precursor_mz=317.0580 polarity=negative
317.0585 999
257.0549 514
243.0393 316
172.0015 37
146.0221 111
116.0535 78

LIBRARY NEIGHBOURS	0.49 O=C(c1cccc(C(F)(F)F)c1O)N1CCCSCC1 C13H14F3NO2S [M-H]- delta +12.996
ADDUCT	[M-H]-
FORMULA	C13H13F3N2O2S
SMILES	c1(F)cc(NC(=O)C(=O)N2CCSC(C)C2)cc(F)c1F
INSTRUMENT	Bruker timsTOF Pro 2
COLLISION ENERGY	20 eV
CCS	167.4
